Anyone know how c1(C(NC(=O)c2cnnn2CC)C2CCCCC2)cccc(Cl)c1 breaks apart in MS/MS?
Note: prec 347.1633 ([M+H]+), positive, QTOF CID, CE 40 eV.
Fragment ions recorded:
large (> 30 %): m/z 125.0163
medium (5–30 %): m/z 68.0134	70.0405	81.0703	85.0400	95.0862	98.0719	113.0466	139.0320	141.0781	151.0320
small (≤ 5 %): m/z 165.0476	347.1632
